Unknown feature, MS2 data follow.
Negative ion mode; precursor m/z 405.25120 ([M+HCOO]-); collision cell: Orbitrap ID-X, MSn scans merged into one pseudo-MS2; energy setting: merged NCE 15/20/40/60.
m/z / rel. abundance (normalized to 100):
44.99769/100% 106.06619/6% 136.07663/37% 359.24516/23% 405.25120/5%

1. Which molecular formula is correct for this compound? C20H32N4O2
2. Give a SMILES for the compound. COCc1cccc(NC(=O)NC2CCN(C3CCN(C)CC3)CC2)c1
